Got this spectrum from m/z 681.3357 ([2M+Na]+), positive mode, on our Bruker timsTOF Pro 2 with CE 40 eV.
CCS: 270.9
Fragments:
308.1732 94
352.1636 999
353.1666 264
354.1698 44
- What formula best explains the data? C18H23N3O3
- What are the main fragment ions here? 352.1636 C18H23N3NaO3+, 308.1732 C17H23N3NaO+
- Compound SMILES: CC1CCCC(NC(=O)COc2nnc(-c3ccccc3)o2)C1C
